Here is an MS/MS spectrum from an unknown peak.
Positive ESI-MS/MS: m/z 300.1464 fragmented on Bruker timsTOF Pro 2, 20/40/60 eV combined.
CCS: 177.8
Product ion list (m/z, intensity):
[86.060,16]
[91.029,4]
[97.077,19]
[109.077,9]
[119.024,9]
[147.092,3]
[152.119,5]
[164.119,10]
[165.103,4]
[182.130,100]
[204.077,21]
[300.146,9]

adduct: [M+H]+
formula: C15H17N5O2
groups: amide; nitrile; pyrazole
smiles: Cc1c(C2OCCC2NC(=O)c2ccc(C#N)[nH]2)cnn1C
name: 5-cyano-N-[(2R,3S)-2-(1,5-dimethyl-1H-pyrazol-4-yl)oxolan-3-yl]-1H-pyrrole-2-carboxamide
